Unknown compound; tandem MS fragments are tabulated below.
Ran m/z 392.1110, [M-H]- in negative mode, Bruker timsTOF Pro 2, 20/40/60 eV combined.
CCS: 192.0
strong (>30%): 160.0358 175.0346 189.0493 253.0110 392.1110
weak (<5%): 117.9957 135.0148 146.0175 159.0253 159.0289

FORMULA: C18H23N3O3S2
SMILES: C1CCC(NC(=O)CS(=O)(=O)Cc2nnc(-c3ccccc3)s2)C(C)C1
